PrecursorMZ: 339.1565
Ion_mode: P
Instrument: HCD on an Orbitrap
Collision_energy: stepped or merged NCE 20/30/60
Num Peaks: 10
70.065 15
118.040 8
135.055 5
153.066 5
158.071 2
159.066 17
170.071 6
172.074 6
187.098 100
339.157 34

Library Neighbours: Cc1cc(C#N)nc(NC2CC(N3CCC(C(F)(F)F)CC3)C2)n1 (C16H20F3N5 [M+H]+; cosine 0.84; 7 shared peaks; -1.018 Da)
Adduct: [M+H]+
Neutral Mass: 338.1491
Candidate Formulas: C17H18N6O2 (+0.3 ppm), C19H21F3O2 (-0.4 ppm), C9H20ClFN10O (-0.6 ppm), C16H31ClOS2 (-3.7 ppm), C12H18F4N6O (+4.1 ppm); 28 CHNOPSFCl formulas within 5 ppm
Formula: C17H18N6O2
Rdbe: 12
Groups: amide; pyridine; pyrrolidine; pyrimidine
Smiles: CNC(=O)c1cc(OC2CCN(c3ncnc4[nH]ccc34)C2)ccn1
